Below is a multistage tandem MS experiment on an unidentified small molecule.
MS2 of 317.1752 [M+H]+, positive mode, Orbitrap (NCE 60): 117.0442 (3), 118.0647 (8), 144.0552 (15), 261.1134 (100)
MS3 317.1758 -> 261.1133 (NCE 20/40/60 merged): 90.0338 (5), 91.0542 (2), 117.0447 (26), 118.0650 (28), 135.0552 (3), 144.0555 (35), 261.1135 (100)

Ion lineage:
C20H21N4+ -(C4H8)-> C16H13N4+
Q: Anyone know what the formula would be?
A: C20H20N4
Q: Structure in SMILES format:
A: c12ccccc1nc1nc(-c3ccc(C)cc3)n(C(C)CC)c1n2
